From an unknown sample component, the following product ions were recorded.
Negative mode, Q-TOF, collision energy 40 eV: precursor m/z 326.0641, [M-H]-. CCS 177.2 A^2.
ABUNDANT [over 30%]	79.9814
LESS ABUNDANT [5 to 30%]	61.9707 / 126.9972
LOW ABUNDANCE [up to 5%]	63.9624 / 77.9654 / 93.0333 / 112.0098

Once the [M-H]- adduct is accounted for, M = 326.0641 + 1.0073 = 327.0714 Da.
The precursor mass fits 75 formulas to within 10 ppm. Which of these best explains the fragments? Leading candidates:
C13H17N3O3S2 +0.7 ppm, 100%
C10H18FN3O4S2 -2.8 ppm, 100%
C8H12F3N7O2S -3.5 ppm, 100%
C10H15F2N3O5S +4.1 ppm, 100%
Tied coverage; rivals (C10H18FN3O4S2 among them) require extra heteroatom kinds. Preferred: C13H17N3O3S2, +0.7 ppm, RDBE 7.
Taking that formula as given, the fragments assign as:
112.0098 C4H4N2S-, loss of C9H12NO3S
79.9814 H2NO2S-, loss of C13H14N2OS
63.9624 O2S-, loss of C13H16N3OS
61.9707 NOS-, loss of C13H16N2O2S
Fragments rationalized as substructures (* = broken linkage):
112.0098 *Nc1nc(C)c(*)s1
79.9814 *S(N)(=O)=O
The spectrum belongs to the C13H17N3O3S2 compound C(Nc1nc(C)c(S(N)(=O)=O)s1)c1ccccc1OCC.
